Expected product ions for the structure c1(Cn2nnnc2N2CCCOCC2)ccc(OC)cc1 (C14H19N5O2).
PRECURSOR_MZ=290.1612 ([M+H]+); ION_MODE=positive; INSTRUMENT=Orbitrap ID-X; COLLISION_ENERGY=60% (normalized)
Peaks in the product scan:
77.039 2 <C6H5+>, 78.046 6 <C6H6+>, 91.054 10 <C7H7+>, 95.049 10 <C6H7O+>, 106.042 2 <C7H6O+>, 121.065 100 <C8H9O+>
